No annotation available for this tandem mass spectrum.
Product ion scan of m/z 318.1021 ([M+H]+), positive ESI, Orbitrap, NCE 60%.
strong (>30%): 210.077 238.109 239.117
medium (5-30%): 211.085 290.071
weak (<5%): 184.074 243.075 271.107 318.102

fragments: 239.117 C13H13N5+, 238.109 C13H12N5+, 210.077 C11H8N5+
formula: C14H15N5O2S
rdbe: 10
smiles: CCn1cnc2c(Nc3ccc(S(C)(=O)=O)cc3)ncnc21
name: 9-ethyl-N-(4-methanesulfonylphenyl)-9H-purin-6-amine
